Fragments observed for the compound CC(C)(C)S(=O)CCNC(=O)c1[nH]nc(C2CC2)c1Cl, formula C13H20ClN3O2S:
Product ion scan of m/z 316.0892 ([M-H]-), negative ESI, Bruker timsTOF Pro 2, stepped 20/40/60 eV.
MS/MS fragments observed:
strong (>30%): 208.0283 242.0163 [C9H9ClN3OS-] 259.0204 [C9H10ClN3O2S-]
medium (5-30%): 120.0197 [C5H2N3O-] 141.0210 [C6H6ClN2-] 184.0298 [C7H7ClN3O-] 260.0285 [C9H11ClN3O2S-] 316.0913 [C13H19ClN3O2S-]
weak (<5%): 120.0226
